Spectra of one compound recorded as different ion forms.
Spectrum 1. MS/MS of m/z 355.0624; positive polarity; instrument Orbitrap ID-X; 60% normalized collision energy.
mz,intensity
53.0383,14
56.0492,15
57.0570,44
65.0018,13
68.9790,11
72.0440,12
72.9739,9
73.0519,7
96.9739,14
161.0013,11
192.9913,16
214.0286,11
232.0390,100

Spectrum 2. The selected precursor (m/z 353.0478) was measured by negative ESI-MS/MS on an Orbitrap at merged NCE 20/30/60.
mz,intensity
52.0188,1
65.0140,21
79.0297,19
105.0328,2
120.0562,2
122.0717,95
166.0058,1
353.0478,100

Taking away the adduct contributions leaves 354.0551 from 355.0624 as [M+H]+; 354.0551 from 353.0478 as [M-H]-.
{"formula": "C14H15ClN4O3S", "fragments": "from the [M+H]+ precursor, 214.0286 C7H8N3O3S+; 57.0570 C3H7N+; 56.0492 C3H6N+", "smiles": "Cc1ccc(Cl)cc1NC(=O)c1cc2n(n1)CCN(C)S2(=O)=O"}
